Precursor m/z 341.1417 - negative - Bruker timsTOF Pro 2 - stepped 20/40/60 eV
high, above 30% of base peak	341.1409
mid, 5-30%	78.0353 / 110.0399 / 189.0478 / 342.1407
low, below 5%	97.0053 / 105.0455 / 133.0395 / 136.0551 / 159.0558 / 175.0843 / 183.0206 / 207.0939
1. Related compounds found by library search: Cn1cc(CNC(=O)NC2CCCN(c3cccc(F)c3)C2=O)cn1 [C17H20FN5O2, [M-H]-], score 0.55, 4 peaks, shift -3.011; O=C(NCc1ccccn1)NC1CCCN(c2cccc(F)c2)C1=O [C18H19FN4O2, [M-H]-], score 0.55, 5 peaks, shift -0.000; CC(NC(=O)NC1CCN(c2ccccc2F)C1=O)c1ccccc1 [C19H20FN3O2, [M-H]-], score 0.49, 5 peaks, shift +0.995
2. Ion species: [M-H]-
3. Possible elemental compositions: C18H19FN4O2 (-0.7 ppm), C12H25Cl2FN6 (-3.5 ppm), C13H25F2N2O4P (-8.8 ppm); 52 CHNOPSFCl formulas within 10 ppm
4. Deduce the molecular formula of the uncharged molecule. C18H19FN4O2
5. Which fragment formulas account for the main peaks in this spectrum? 207.0939 C11H12FN2O-, 189.0478 C10H6FN2O-, 110.0399 C6H5FN-, 97.0053 C3HN2O2-, 78.0353 C5H4N-
6. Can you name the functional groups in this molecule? lactam; urea; benzene ring; pyridine; aryl fluoride
7. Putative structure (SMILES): O=C(NCc1ccncc1)NC1CCCN(c2cccc(F)c2)C1=O
